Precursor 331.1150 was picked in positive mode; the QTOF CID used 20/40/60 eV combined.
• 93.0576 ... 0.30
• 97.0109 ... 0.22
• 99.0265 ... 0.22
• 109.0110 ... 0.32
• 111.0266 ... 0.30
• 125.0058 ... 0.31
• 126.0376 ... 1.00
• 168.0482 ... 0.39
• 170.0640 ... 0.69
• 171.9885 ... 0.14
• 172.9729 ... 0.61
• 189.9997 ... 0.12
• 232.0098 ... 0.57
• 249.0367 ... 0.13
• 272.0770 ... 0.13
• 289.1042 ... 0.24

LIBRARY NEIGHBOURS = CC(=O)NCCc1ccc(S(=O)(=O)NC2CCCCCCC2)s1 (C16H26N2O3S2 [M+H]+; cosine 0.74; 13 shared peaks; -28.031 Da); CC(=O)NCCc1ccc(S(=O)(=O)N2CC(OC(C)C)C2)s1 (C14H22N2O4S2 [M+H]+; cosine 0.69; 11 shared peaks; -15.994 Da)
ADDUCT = [M+H]+
CANDIDATE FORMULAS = C13H22Cl2F2N2O (0.0 ppm), C14H22N2O3S2 (+1.6 ppm), C16H20F2O3S (-7.3 ppm), C12H13F3N6O2 (+7.6 ppm), C14H19FN2O4S (+8.4 ppm); 70 CHNOPSFCl formulas within 10 ppm
FORMULA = C14H22N2O3S2
FRAGMENTS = 232.0098 C8H10NO3S2+; 172.9729 C6H5O2S2+; 170.0640 C8H12NOS+; 168.0482 C8H10NOS+; 126.0376 C6H8NS+
RDBE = 5
SMILES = CC(=O)NCCc1ccc(S(=O)(=O)NCC2CCCC2)s1
NAME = N-(2-{5-[(cyclopentylmethyl)sulfamoyl]thiophen-2-yl}ethyl)acetamide
